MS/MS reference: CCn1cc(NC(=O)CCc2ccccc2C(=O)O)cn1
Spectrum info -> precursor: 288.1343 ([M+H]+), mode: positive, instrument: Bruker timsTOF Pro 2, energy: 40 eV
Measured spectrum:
# high, > 30 %
131.050 [C9H7O+]; 103.055 [C8H7+]
# mid, 5–30 %
112.088 [C5H10N3+]; 224.119 [C14H14N3+]; 242.130 [C14H16N3O+]; 110.072 [C5H8N3+]; 196.088 [C12H10N3+]; 95.061 [C5H7N2+]; 133.066 [C9H9O+]
# low, ≤ 5 %
149.060 [C9H9O2+]; 77.039 [C6H5+]; 159.045 [C10H7O2+]; 169.077; 142.066; 135.045 [C8H7O2+]; 214.098 [C12H12N3O+]; 138.067 [C6H8N3O+]; 105.071 [C8H9+]
